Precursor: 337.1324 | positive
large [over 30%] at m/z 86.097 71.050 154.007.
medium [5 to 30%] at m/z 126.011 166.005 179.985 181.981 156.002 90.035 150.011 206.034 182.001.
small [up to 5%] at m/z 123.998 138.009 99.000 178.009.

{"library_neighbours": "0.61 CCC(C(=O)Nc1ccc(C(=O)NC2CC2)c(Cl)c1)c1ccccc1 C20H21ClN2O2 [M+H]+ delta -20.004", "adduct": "[M+H]+", "neutral_mass": "336.1241", "formula": "C17H21ClN2O3", "name": "N-[5-chloro-2-(piperidine-1-carbonyl)phenyl]oxolane-2-carboxamide", "smiles": "O=C(Nc1cc(Cl)ccc1C(=O)N1CCCCC1)C1CCCO1", "instrument": "Bruker timsTOF Pro 2", "collision_energy": "60 eV", "ccs": "178.1"}
